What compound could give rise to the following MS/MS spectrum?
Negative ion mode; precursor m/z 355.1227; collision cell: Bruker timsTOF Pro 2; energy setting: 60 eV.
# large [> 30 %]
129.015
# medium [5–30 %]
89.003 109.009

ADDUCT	[M+HCOO]-
FORMULA	C14H16F2N4O2
SMILES	C(=O)(NCCOc1ccc(F)c(F)c1)NCCn1ccnc1
